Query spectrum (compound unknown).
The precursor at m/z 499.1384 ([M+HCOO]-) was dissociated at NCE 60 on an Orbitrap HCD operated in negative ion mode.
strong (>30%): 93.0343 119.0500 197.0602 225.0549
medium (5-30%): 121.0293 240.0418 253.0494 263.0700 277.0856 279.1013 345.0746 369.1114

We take [M+HCOO]-, so the intact neutral weighs 499.1384 - 44.9982 = 454.1402 Da.
149 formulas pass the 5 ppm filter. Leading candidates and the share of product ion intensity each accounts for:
C29H23FO2S -0.2 ppm, 100%
C21H19FN6O5 +0.2 ppm, 100%
C22H23N4O5P -0.9 ppm, 100%
C28H22O6 -3.2 ppm, 100%
Tied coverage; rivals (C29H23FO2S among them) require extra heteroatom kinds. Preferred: C28H22O6, -3.2 ppm, RDBE 18.
Reading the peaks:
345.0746 C21H13O5-, loss of C8H10O3
253.0494 C15H9O4-, loss of C14H14O4
240.0418 C14H8O4-, loss of C15H15O4
225.0549 C14H9O3-, loss of C15H14O5
197.0602 C13H9O2-, loss of C16H14O6
119.0500 C8H7O-, loss of C21H16O7
93.0343 C6H5O-, loss of C23H18O7
The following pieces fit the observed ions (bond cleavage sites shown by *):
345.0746 *Oc1cc(O)cc(C=Cc2ccc(O)cc2)c1C(*)c1cc(O)cc(O)c1
240.0418 *c1cc(O)cc2c1C(c1cc(O)cc(O)c1)C(*)O2
119.0500 *C=Cc1ccc(O)cc1
Name: Epsilon-viniferin; Formula: C28H22O6; SMILES: Oc1ccc(C=Cc2cc(O)cc3c2C(c2cc(O)cc(O)c2)C(c2ccc(O)cc2)O3)cc1
Natural-product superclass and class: Shikimates and Phenylpropanoids; Stilbenoids; Oligomeric stibenes
